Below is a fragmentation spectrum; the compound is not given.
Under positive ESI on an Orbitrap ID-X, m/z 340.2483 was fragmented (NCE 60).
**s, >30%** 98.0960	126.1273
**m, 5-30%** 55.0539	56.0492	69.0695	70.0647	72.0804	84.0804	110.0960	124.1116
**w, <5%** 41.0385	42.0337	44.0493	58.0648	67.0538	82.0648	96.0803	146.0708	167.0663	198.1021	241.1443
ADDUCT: [M+H]+
DIAGNOSTIC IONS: 84.0804 = tetrahydropyridinium (piperidine type); 70.0647 = pyrrolinium (proline/pyrrolidine immonium)
FORMULA: C20H29N5
RDBE: 9
GROUPS: tertiary amine, benzene ring, piperidine, pyrrolidine
SMILES: CCCN1CCC(N2CCCC2c2nc(-c3ccccc3)n[nH]2)CC1
NAME: 4-[2-(5-PHENYL-4H-1,2,4-TRIAZOL-3-YL)PYRROLIDIN-1-YL]-1-PROPYLPIPERIDINE
